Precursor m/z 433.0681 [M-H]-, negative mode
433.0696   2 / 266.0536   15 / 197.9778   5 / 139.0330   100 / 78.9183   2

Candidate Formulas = C22H20ClFO4S (-0.3 ppm), C18H19ClN6OS2 (+0.8 ppm), C15H15Cl2F3N8 (+1.1 ppm), C21H12F2N6OS (-1.8 ppm); 166 CHNOPSFCl formulas within 5 ppm
Formula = C18H19ClN6OS2
Groups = amide, thioether, benzene ring, pyrimidine, aryl chloride
Smiles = Cc1cc(C)nc(SCc2nnc(SCC(=O)Nc3cccc(Cl)c3)n2C)n1
Instrument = Orbitrap ID-X
Collision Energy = NCE 30%
